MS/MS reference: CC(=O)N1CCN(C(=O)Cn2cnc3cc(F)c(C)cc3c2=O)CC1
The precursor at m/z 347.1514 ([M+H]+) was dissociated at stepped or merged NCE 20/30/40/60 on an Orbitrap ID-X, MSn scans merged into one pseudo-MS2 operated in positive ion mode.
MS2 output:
57.0135	12
107.0291	56
134.0401	36
161.0509	100
162.0350	21
191.0615	91
209.0722	20
219.0567	86
